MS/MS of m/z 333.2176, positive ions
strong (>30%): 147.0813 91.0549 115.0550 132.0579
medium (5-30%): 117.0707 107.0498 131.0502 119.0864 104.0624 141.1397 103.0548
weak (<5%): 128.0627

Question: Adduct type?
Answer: [M+H]+
Question: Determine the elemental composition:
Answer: C19H28N2O3
Question: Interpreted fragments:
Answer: 147.0813 C10H11O+, 115.0550 C9H7+, 91.0549 C7H7+
Question: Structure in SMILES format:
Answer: COc1ccc2c(c1)C(C(=O)N1CCN(CC(C)(C)O)CC1)CC2
Question: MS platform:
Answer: Bruker timsTOF Pro 2
Question: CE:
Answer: 60 eV
Question: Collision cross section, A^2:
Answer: 181.1
